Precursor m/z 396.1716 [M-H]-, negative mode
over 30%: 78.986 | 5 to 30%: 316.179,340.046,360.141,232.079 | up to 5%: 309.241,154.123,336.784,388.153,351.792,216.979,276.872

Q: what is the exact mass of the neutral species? 397.1784
Formulas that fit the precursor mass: C11H26F3N5O7 (+1.1 ppm), C17H27N5O4S (+1.3 ppm), C12H25ClF5N7 (+2.2 ppm), C23H22F3N3 (+5.8 ppm); 85 CHNOPSFCl formulas within 10 ppm
Suggest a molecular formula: C17H27N5O4S
Give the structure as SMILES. Cn1nccc1N1CCCC(N(CC(=O)NC2CCCC2)S(C)(=O)=O)C1=O
Which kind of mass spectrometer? Bruker timsTOF Pro 2
Energy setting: stepped 20/40/60 eV
Collision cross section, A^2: 196.8
